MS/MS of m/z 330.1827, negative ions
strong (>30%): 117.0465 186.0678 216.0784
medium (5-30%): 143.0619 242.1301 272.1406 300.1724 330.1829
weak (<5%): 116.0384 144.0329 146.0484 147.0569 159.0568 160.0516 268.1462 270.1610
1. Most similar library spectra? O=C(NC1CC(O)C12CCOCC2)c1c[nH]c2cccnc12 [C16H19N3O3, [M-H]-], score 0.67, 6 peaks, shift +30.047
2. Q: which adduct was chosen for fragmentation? [M-H]-
3. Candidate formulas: C10H27ClFN7O2 (+0.3 ppm), C18H25N3O3 (+1.2 ppm), C11H22FN9O2 (+5.8 ppm), C18H28ClF2N (+6.5 ppm), C15H29N3O3S (-9.0 ppm); 24 CHNOPSFCl formulas within 10 ppm
4. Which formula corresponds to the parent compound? C18H25N3O3
5. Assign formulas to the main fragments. 300.1724 C17H22N3O2-; 242.1301 C14H16N3O-; 216.0784 C11H10N3O2-; 186.0678 C10H8N3O-; 117.0465 C7H5N2-
6. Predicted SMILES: CCC1(CC)C(NC(=O)c2ccc3[nH]c(CO)nc3c2)CC1OC
7. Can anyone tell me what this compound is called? N-(2,2-diethyl-3-methoxycyclobutyl)-2-(hydroxymethyl)-1H-1,3-benzodiazole-5-carboxamide
8. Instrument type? Bruker timsTOF Pro 2
9. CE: 40 eV
10. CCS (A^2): 191.3
